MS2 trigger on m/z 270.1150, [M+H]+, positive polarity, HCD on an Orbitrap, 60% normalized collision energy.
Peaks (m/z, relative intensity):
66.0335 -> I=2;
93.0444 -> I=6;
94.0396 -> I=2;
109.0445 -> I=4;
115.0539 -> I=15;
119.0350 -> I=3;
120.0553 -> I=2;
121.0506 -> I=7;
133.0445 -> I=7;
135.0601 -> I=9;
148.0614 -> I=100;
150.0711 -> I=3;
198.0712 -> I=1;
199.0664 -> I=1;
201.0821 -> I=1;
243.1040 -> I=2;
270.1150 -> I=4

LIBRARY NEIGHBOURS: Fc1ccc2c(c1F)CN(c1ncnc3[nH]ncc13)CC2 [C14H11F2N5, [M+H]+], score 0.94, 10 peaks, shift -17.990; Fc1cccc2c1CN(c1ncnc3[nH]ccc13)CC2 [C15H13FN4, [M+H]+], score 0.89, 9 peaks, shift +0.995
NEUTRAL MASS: 269.1077
CANDIDATE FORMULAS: C8H20ClN5OS (+0.1 ppm), C14H12FN5 (+0.2 ppm), C7H20N5O2PS (+0.7 ppm), C10H17F2NO5 (+0.9 ppm), C13H19NO3S (-3.1 ppm); 7 CHNOPSFCl formulas within 5 ppm
FORMULA: C14H12FN5
PRECURSOR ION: C14H13FN5+
SMILES: Fc1cccc2c1CN(c1ncnc3[nH]ncc13)CC2
